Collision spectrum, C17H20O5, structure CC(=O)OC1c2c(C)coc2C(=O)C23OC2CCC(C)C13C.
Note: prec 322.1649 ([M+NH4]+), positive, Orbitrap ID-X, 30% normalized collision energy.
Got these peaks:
- (199.1119; 100)
- (85.0646; 72)
- (227.1070; 60)
- (245.1177; 45)
- (175.0757; 34)
- (217.1228; 33)
- (159.0804; 25)
- (212.0836; 21)
